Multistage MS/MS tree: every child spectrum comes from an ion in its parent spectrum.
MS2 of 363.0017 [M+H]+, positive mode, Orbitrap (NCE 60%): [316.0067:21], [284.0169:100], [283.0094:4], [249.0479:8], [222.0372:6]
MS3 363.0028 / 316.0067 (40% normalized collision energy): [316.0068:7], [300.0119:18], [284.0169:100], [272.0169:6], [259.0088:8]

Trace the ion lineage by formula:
C16H12ClN2O2S2+, minus CH3S gives C15H9ClN2O2S+
Neutral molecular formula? C16H11ClN2O2S2. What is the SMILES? c1cc(-c2cn3c(n2)sc2cc(S(C)(=O)=O)ccc23)ccc1Cl.
